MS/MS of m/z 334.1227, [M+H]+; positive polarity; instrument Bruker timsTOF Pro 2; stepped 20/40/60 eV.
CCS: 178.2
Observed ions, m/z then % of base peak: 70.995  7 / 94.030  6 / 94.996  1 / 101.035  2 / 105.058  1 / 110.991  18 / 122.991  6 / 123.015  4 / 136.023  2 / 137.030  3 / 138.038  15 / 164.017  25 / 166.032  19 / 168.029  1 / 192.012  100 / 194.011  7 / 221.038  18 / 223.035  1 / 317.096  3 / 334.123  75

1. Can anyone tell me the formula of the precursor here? C16H20N3O3S+
2. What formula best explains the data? C16H19N3O3S
3. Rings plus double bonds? 9
4. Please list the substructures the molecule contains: amide, furan, thiazole
5. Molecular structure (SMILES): C1CCC(N(CC(N)=O)C(=O)c2nc(-c3ccco3)sc2C)C1
